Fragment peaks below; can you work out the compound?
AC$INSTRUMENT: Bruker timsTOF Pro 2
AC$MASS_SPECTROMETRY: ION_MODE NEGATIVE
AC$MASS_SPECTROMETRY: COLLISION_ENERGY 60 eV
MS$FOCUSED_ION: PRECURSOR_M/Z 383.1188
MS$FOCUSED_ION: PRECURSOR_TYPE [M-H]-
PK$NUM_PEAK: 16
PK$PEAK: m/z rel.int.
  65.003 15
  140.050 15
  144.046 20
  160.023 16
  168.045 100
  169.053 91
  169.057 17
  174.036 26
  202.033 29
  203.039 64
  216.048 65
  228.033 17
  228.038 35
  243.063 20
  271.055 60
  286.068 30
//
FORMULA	C19H20N4O3S
SMILES	CC(=O)N1CC(NC(=O)c2cc(-c3cc(C)sc3C)nc3onc(C)c23)C1
